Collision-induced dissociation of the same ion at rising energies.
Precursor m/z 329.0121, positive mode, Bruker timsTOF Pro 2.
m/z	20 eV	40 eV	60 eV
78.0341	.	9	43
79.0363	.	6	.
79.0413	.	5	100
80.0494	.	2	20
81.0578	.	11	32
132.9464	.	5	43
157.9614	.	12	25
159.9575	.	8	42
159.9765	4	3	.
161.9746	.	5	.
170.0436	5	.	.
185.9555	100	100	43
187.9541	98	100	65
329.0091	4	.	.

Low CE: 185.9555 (C6H5BrNO+) most intense. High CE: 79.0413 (C5H5N+) most intense.
State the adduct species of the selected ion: [M+H]+. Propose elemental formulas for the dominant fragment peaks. 185.9555 C6H5BrNO+, 81.0578 C5H7N+, 80.0494 C5H6N+, 79.0413 C5H5N+, 78.0341 C5H4N+. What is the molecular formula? C10H12BrF3N2O2. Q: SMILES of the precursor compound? Cn1cc(Br)cc1C(=O)NCCC(O)C(F)(F)F.
